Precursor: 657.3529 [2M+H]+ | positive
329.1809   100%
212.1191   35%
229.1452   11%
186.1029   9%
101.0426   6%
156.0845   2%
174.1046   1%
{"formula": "C18H24N4S", "smiles": "c1ccc(Cc2nnc3n2CC(NC2CCSCC2)CC3)cc1", "name": "3-benzyl-N-(thian-4-yl)-5H,6H,7H,8H-[1,2,4]triazolo[4,3-a]pyridin-6-amine", "instrument": "Bruker timsTOF Pro 2", "collision_energy": "60 eV", "ccs": "271.3"}
